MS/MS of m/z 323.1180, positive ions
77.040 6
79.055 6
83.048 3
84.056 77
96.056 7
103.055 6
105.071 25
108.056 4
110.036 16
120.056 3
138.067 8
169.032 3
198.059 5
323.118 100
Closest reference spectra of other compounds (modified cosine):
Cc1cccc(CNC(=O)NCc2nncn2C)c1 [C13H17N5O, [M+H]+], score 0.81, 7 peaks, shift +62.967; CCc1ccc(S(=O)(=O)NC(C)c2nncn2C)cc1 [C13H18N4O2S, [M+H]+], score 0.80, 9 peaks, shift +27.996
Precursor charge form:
[M+H]+
Mass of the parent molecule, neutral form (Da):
322.1100
Candidate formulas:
C14H18N4O3S (+2.4 ppm), C10H22F3N2O2PS (+4.8 ppm), C9H22ClF2N4O2P (-9.2 ppm), C12H17F3N4OS (+10.0 ppm); 62 CHNOPSFCl formulas within 10 ppm
Anyone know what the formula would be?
C14H18N4O3S
For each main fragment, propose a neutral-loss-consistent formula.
110.036 C4H4N3O+; 105.071 C8H9+; 84.056 C3H6N3+
Canonical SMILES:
CCc1ccccc1S(=O)(=O)NCCC(=O)Nc1ncc[nH]1
Instrument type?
Bruker timsTOF Pro 2
CE:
stepped 20/40/60 eV
Collision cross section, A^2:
172.6
